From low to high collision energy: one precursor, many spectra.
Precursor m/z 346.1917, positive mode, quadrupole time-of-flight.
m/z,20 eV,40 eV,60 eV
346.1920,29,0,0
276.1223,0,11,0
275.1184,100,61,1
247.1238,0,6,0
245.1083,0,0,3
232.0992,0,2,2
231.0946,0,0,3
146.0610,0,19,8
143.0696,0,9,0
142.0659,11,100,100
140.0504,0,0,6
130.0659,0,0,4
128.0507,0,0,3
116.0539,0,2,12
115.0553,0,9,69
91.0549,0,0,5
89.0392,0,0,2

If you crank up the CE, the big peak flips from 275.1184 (C18H15N2O+) to 142.0659 (C10H8N+).
So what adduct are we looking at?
[M+H]+
So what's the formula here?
C22H23N3O
Which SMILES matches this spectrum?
C1CCN(C(=O)c2c(C)cccc2NCc2cnc3ccccc3c2)C1
